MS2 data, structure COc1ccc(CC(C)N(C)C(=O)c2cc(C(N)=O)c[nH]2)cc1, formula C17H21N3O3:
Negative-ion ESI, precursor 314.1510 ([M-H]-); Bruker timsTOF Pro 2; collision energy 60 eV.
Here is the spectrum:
strong (>30%): 66.035 108.033 91.031 109.040
medium (5-30%): 123.056
weak (<5%): 148.052 135.057
